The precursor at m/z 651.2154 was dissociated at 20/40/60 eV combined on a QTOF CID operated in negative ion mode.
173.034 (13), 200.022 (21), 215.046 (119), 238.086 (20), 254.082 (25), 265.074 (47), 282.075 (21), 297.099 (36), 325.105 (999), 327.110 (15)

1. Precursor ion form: [2M-H]-
2. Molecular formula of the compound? C15H14N6O3
3. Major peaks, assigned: 325.105 C15H13N6O3-
4. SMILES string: COC(=O)c1cn(-c2cccc(NC(=O)c3ccnn3C)c2)nn1
